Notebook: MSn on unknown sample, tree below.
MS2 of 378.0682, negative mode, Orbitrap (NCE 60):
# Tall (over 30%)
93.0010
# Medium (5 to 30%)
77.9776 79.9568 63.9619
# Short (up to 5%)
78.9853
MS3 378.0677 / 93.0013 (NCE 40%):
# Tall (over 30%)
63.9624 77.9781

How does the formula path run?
C17H17ClN3O3S-, minus C15H12ClN3O gives C2H5O2S-
- Adduct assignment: [M+Cl]-
- Formula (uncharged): C17H17N3O3S
- Structural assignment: CS(=O)(=O)CC(=O)NCc1ccc(-n2cnc3ccccc32)cc1
